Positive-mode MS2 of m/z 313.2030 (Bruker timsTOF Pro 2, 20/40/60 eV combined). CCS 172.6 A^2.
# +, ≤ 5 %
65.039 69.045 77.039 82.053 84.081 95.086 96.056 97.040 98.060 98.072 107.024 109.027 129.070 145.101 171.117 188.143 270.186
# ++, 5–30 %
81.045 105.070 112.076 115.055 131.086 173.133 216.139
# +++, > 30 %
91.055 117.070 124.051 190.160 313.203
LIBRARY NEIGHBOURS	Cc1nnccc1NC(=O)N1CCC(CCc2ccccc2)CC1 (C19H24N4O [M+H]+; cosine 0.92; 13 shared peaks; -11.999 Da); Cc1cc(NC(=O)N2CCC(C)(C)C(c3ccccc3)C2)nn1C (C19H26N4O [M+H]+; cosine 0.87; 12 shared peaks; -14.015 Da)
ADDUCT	[M+H]+
CANDIDATE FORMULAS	C18H24N4O (+2.3 ppm), C14H29FO6 (+2.9 ppm), C18H32S2 (+3.8 ppm), C11H21FN10 (+7.2 ppm), C12H29ClN4O3 (+9.3 ppm); 20 CHNOPSFCl formulas within 10 ppm
FORMULA	C18H24N4O
FRAGMENTS	190.160 C13H20N+; 131.086 C10H11+; 124.051 C5H6N3O+; 117.070 C9H9+; 91.055 C7H7+
SMILES	Cn1cc(NC(=O)N2CCCCC2CCc2ccccc2)cn1
